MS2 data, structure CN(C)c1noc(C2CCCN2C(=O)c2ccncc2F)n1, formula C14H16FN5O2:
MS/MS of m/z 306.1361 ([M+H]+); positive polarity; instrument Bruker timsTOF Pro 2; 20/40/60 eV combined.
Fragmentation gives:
#m/z|Abundance %
71.061|7
76.019|6
96.025|33
124.020|100
166.098|41
193.078|49
221.073|8
306.137|6
